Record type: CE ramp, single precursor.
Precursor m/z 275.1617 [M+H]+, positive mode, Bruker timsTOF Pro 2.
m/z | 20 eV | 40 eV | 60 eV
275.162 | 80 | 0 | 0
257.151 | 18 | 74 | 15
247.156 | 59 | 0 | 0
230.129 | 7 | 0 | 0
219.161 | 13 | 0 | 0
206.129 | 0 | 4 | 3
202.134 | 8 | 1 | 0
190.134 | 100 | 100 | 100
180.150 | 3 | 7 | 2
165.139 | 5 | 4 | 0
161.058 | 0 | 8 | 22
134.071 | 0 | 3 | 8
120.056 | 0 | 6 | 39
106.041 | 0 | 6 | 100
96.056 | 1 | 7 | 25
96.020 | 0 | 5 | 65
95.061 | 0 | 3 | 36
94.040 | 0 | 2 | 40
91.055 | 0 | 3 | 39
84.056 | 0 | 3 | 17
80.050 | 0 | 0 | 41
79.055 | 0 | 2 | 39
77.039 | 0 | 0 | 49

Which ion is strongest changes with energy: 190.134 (C11H16N3+) at the low end, 106.041 (C5H4N3+) at the high end.
Question: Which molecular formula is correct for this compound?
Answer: C13H18N6O
Question: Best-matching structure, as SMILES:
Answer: [nH]1nc(NC(=O)c2c[nH]nn2)cc1C1CCCCCC1
